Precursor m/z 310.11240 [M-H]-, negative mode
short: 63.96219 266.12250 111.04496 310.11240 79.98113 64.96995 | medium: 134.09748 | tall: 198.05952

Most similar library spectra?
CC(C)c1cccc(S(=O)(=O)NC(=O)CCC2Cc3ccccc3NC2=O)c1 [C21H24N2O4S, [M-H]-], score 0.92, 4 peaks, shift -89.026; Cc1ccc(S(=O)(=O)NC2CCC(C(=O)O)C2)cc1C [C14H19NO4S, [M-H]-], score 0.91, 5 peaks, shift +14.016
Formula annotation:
C15H21NO4S
Which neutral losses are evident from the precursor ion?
CO2 (carbon dioxide) to 266.12250
Elucidated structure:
CC(C)c1ccc(S(=O)(=O)NC2CCC(C(=O)O)C2)cc1
Which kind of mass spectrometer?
Orbitrap ID-X
Collision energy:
NCE 45%
